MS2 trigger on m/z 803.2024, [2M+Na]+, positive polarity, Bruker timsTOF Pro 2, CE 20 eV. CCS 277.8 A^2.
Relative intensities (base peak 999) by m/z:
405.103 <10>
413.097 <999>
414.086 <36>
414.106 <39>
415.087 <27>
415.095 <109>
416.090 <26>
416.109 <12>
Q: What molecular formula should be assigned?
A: C19H22N2O3S2
